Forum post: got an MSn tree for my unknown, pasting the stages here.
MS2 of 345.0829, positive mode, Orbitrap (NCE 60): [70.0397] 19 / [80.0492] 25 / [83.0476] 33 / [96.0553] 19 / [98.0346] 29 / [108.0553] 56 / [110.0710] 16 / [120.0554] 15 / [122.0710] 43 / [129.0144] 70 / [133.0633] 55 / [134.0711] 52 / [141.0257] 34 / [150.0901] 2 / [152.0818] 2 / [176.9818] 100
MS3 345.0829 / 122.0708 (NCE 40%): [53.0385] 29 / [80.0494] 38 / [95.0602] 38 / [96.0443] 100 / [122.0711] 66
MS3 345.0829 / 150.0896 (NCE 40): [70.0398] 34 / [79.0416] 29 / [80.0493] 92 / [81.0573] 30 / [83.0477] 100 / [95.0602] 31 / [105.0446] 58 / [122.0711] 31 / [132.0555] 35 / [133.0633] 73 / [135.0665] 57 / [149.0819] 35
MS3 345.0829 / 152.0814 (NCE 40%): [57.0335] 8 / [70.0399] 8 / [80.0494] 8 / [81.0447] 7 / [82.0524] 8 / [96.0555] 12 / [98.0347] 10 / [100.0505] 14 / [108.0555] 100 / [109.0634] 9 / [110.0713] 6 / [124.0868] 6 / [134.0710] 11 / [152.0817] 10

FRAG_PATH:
C13H15F2N4O3S+, minus C7H7F2NO3S gives C6H8N3+
C13H15F2N4O3S+, minus C6H5F2O3S gives C7H10N4+
C13H15F2N4O3S+, minus C6H5F2NO2S gives C7H10N3O+
1. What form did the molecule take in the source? [M+H]+
2. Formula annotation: C13H14F2N4O3S
3. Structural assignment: O=S(=O)(NCC1CCC(c2ncn[nH]2)O1)c1ccc(F)cc1F
